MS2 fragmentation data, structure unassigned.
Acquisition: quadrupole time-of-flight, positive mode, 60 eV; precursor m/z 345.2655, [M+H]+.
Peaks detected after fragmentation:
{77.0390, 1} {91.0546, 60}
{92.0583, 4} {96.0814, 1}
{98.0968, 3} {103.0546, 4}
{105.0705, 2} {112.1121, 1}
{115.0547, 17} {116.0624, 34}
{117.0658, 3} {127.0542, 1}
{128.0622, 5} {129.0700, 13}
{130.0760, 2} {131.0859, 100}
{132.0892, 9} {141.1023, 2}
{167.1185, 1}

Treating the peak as [M+H]+ leaves a neutral of 345.2655 - 1.0073 = 344.2582 Da.
10 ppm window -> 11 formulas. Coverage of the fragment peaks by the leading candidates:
C17H33FN4O2 -1.5 ppm, 19%
C20H32N4O +1.8 ppm, 92%
C10H30F2N10O +2.9 ppm, 6%
C13H29FN10 +6.3 ppm, 41%
Assigned: C20H32N4O; ppm error +1.8; rings + double bonds 7.
The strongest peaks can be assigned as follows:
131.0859 C10H11+, loss of C10H22N4O
129.0700 C10H9+, loss of C10H24N4O
116.0624 C9H8+, loss of C11H25N4O
115.0547 C9H7+, loss of C11H26N4O
91.0546 C7H7+, loss of C13H26N4O; benzyl/tropylium
Fragment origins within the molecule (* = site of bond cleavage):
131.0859 *Cc1ccc(C2CC2)cc1
129.0700 *Cc1ccc(C2CC2)cc1
116.0624 *c1ccc(C2CC2)cc1
115.0547 *c1ccc(C2CC2)cc1
Formula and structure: C20H32N4O; CC1(C)CN(CCNC(=O)NCc2ccc(C3CC3)cc2)CCN1C
